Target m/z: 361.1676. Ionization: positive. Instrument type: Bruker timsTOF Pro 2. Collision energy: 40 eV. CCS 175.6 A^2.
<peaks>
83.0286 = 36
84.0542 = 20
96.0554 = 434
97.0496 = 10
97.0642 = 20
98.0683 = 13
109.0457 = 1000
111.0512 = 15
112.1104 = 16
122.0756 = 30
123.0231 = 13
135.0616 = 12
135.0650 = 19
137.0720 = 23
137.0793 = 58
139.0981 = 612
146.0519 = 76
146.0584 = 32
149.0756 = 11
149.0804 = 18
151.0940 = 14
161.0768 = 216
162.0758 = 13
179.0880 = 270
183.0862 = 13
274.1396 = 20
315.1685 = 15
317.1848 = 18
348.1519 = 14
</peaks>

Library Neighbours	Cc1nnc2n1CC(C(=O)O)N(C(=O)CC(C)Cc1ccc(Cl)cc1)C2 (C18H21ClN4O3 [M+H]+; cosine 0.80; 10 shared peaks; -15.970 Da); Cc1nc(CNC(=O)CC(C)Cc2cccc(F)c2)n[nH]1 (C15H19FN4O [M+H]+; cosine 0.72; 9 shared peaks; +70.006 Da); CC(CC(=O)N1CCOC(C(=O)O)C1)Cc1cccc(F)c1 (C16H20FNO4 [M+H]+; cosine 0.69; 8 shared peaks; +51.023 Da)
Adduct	[M+H]+
Formula	C18H21FN4O3
Diagnostic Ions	109.0457 = fluorobenzyl
Name	7-[4-(3-fluorophenyl)-3-methylbutanoyl]-3-methyl-5H,6H,7H,8H-[1,2,4]triazolo[4,3-a]pyrazine-6-carboxylic acid
Smiles	C(=O)(O)C1Cn2c(C)nnc2CN1C(=O)CC(C)Cc1cccc(F)c1
